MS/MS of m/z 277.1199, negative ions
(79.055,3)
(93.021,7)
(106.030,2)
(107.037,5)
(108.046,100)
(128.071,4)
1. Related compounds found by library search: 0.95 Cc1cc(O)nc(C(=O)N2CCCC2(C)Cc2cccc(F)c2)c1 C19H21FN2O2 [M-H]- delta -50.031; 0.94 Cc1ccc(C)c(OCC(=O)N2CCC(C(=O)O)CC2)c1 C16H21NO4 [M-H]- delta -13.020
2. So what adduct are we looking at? [M-H]-
3. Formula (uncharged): C14H18N2O4
4. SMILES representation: Cc1ccn(CC(=O)NC(CC2CC2)C(=O)O)c(=O)c1
5. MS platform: Bruker timsTOF Pro 2
6. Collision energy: 60 eV
7. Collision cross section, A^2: 171.7
